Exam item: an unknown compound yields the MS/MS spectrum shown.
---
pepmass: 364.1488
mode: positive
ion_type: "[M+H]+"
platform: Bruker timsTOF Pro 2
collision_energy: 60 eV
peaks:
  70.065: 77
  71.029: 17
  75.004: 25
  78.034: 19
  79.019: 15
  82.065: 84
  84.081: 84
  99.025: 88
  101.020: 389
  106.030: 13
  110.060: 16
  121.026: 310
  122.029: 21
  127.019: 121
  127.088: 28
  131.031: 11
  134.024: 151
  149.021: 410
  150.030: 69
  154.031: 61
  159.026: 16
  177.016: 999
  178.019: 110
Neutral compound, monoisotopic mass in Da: 363.1406. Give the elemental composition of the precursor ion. C15H21F3N3O4+. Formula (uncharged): C15H20F3N3O4. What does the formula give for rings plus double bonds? 6. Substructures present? amide, tertiary amine, morpholine, furan, trifluoromethyl. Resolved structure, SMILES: Cc1cc(C(=O)N2CCOC(CN(C)CC(N)=O)C2)c(C(F)(F)F)o1.
